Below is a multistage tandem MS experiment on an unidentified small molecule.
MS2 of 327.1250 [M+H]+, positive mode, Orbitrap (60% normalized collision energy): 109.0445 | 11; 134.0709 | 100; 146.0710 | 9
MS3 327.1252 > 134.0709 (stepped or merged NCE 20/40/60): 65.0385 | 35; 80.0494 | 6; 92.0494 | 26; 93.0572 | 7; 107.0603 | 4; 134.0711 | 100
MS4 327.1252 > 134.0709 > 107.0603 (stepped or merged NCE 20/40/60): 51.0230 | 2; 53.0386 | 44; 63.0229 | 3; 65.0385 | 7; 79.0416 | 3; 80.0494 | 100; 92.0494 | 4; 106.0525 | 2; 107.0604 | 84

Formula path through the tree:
C17H16FN4O2+ -(C10H8FNO2)-> C7H8N3+ -(CHN)-> C6H7N2+
Q: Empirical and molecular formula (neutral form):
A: C17H15FN4O2
Q: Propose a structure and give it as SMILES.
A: O=C(Cc1ccccc1F)NCC(=O)Nc1nc2ccccc2[nH]1
Q: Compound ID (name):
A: N-{[(1H-1,3-BENZODIAZOL-2-YL)CARBAMOYL]METHYL}-2-(2-FLUOROPHENYL)ACETAMIDE
